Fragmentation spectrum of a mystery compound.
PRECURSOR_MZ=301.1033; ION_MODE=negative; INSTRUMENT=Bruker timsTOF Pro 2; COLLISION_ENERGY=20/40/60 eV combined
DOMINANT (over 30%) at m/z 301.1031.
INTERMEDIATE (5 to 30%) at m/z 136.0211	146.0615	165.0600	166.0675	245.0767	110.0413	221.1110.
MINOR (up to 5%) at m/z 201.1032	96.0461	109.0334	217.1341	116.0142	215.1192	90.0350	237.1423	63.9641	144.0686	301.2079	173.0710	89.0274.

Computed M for [M-H]-: 301.1033 + 1.0073 = 302.1106
Taking C13H19FN2O3S from the 48 candidates at 10 ppm (+1.8 ppm error, RDBE 5).
Here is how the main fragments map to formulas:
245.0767 C10H14FN2O2S-, loss of C3H4O
166.0675 C9H9FNO-, loss of C4H9NO2S
146.0615 C9H8NO-, loss of C4H10FNO2S
136.0211 C7H3FNO-, loss of C6H15NO2S
110.0413 C6H5FN-, loss of C7H13NO3S
Fragment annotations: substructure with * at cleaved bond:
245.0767 *Nc1ccc(F)c(S(=O)(=O)NC(C)(C)C)c1
166.0675 *c1cc(NC(=O)CC)ccc1F
146.0615 *c1ccc(NC(=O)CC)cc1*
136.0211 *C(=O)Nc1ccc(F)c(*)c1
Formula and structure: C13H19FN2O3S; CCC(=O)Nc1ccc(F)c(S(=O)(=O)NC(C)(C)C)c1
